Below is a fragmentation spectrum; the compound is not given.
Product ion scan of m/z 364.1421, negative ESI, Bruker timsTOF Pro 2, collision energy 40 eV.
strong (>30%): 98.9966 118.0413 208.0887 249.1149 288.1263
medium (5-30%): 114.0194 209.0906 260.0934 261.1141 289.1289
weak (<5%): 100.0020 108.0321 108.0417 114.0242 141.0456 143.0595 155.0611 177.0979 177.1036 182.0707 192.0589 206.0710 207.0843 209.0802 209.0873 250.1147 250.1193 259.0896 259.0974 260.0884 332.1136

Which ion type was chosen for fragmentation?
[M-H]-
Neutral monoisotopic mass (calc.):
365.1488
Major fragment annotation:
288.1263 C17H14N5-, 261.1141 C16H13N4-, 260.0934 C15H10N5-, 249.1149 C15H13N4-, 206.0710 C13H8N3-, 114.0194 C4H4NO3-, 98.9966 C3HNO3-
Give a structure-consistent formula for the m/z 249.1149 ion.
C15H13N4-
What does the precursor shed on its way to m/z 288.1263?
C2H4O3
Provide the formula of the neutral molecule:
C19H19N5O3
Best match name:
methyl 2-{[6-cyclopropyl-3-methyl-1-(pyridin-2-yl)-1H-pyrazolo[3,4-b]pyridin-4-yl]formamido}acetate
Structure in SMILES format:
c12c(C(=O)NCC(=O)OC)cc(C3CC3)nc1n(-c1ccccn1)nc2C
